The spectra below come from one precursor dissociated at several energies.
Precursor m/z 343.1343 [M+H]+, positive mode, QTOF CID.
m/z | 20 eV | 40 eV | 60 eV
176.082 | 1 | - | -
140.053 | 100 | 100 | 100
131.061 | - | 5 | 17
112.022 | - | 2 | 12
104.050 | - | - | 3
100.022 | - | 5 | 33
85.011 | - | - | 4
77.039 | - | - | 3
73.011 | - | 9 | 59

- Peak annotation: 140.053 C7H10NS+; 100.022 C4H6NS+
- Molecular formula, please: C16H18N6OS
- SMILES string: n1cn(-c2ccc(CC(=O)NC(C)(C)c3ncc(C)s3)cc2)nn1
